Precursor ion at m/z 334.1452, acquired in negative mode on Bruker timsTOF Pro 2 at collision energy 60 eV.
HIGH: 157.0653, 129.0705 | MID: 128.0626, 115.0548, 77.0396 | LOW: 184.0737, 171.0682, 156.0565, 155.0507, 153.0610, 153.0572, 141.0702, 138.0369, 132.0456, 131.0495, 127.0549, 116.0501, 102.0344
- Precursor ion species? [M-H]-
- Formula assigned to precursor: C21H20NO3-
- Seeing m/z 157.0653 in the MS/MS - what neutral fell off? C10H11NO2
- Suggest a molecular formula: C21H21NO3
- 2D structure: c1cccc2c1C1C(C2)C1C(=O)N(CCC(=O)O)Cc1ccccc1
